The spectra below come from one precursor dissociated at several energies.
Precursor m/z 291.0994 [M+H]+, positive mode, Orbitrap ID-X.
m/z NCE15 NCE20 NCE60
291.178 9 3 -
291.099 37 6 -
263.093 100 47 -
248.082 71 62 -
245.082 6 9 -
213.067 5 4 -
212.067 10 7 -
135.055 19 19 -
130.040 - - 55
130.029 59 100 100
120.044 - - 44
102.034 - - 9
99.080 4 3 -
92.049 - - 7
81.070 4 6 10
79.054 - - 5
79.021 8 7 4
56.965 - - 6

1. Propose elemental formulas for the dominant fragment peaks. 130.040 C7H4N3+, 130.029 C8H4NO+, 120.044 C7H6NO+
2. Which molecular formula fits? C15H10N6O
3. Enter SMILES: c1c(NC(=O)c2cccc(C#N)c2)cccc1-c1nn[nH]n1
